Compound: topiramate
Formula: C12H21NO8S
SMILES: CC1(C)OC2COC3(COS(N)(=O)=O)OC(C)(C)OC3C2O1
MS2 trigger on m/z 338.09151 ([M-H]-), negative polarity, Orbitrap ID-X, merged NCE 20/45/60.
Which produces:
338.09003 84 C12H20NO8S-
95.97546 12 H2NO3S-
77.96492 100 NO2S-
